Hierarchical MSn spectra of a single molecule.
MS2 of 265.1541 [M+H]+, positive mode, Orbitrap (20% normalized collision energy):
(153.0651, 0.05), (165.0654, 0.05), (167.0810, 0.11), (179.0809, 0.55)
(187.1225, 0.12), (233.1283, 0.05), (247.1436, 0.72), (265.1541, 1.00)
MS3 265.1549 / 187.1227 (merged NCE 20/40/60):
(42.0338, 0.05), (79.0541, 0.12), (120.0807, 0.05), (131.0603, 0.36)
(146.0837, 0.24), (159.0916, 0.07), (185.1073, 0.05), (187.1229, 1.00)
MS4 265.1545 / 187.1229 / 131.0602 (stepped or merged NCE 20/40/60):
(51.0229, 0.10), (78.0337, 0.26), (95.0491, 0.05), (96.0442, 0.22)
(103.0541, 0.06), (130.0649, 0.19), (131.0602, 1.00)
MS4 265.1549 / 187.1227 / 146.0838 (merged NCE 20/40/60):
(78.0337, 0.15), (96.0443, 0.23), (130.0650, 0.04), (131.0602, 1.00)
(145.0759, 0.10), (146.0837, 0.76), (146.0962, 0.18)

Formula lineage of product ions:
C14H21N2O3+, minus C2H6O3 gives C12H15N2+, minus C4H8 gives C8H7N2+
C14H21N2O3+, minus C2H6O3 gives C12H15N2+, minus C3H5 gives C9H10N2+
Question: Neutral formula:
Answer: C14H20N2O3
Question: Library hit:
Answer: methyl 6-{[(2-hydroxycyclopentyl)methyl](methyl)amino}pyridine-2-carboxylate
Question: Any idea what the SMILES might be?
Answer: n1c(C(=O)OC)cccc1N(C)CC1CCCC1O
